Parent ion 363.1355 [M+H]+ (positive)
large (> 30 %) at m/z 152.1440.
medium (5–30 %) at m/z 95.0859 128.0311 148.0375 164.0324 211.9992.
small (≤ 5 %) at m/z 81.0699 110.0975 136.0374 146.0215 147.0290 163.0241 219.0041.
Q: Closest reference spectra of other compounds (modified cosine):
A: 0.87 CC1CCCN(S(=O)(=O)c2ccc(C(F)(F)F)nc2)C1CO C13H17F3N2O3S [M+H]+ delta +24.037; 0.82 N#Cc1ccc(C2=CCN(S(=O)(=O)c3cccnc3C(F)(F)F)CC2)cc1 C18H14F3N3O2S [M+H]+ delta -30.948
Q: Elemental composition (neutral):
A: C16H21F3N2O2S
Q: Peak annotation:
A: 211.9992 C6H5F3NO2S+; 152.1440 C10H18N+; 148.0375 C6H5F3N+; 128.0311 C6H4F2N+; 95.0859 C7H11+
Q: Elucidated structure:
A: O=S(=O)(c1cccnc1C(F)(F)F)N1CCCC2(CCCCC2)C1
Q: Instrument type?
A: Bruker timsTOF Pro 2
Q: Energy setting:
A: 40 eV
Q: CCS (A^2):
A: 178.5
